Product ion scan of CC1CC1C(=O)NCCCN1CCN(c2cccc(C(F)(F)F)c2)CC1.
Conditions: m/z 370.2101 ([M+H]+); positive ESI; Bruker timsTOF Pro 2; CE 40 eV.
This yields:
Major (30-100%) | 83.049, 140.108
Moderate (5-30%) | 112.076
Minor (0-5%) | 243.111, 271.143
